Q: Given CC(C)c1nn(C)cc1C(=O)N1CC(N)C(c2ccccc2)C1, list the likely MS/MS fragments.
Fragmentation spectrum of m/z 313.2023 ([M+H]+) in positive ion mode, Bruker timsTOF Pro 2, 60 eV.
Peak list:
**high, 30-100%** 83.0604 / 95.0607 / 123.0556 / 151.0870
**mid, 5-30%** 82.0288 / 92.0499 / 106.0652 / 107.0605 / 108.0686 / 118.0529 / 123.0919 / 133.0761
Ion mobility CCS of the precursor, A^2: 179.1
